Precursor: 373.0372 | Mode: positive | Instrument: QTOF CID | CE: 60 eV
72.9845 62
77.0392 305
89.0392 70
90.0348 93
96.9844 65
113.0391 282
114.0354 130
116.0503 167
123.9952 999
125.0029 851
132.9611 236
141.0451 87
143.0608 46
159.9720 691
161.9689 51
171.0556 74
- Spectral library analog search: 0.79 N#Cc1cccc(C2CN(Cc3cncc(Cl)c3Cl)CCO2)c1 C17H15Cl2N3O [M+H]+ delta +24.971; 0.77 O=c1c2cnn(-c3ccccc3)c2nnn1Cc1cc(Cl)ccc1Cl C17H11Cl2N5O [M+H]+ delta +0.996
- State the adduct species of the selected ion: [M+H]+
- What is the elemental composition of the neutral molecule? C16H10Cl2N6O
- Do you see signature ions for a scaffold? 77.0392 = phenyl
- Can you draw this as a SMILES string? O=c1c2cnn(-c3ccccc3)c2nnn1Cc1ncc(Cl)cc1Cl
